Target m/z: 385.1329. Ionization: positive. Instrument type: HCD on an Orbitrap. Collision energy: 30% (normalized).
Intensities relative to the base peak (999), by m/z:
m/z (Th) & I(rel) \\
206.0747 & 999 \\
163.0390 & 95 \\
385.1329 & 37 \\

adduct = [M+H]+
formula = C19H20N4O3S
fragments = 206.0747 C10H12N3S+; 163.0390 C9H7O3+
smiles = n1(-c2nc(CCNC(=O)c3ccc(C(=O)OC)cc3)cs2)nc(C)cc1C
